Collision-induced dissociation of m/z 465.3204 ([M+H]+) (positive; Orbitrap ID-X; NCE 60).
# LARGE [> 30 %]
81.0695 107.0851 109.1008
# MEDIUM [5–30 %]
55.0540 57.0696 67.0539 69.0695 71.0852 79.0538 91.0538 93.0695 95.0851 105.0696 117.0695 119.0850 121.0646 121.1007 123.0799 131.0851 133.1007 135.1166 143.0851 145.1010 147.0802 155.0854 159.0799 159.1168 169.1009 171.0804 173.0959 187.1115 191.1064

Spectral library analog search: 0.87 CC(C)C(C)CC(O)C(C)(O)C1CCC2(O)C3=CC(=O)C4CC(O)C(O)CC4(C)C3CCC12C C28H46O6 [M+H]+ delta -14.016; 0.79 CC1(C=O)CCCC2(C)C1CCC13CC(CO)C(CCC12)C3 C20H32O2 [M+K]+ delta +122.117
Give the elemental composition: C27H44O6
Which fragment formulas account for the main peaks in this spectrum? 173.0959 C12H13O+; 109.1008 C8H13+; 107.0851 C8H11+; 81.0695 C6H9+; 57.0696 C4H9+
Can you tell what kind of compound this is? Lipids and lipid-like molecules > Steroids and steroid derivatives
Compound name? Ponasterone A
Report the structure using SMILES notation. CC(C)CCC(O)C(C)(O)C1CCC2(O)C3=CC(=O)C4CC(O)C(O)CC4(C)C3CCC12C
Known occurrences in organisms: Taxus cuspidata, Taxus brevifolia, among others
